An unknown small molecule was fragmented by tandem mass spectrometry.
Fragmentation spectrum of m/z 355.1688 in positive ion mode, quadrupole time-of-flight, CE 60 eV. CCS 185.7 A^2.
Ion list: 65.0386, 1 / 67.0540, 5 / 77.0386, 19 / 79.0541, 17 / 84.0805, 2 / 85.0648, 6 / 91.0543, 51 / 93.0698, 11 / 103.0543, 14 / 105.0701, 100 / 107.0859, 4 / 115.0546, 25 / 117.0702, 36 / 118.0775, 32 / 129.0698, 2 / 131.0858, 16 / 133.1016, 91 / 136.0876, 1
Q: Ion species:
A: [M+H]+
Q: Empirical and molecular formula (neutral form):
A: C17H26N2O4S
Q: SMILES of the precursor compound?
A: Cc1cc(C)c(C)c(S(=O)(=O)NCC(=O)NCC2CCCO2)c1C
Q: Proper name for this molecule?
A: N-[(oxolan-2-yl)methyl]-2-(2,3,5,6-tetramethylbenzenesulfonamido)acetamide
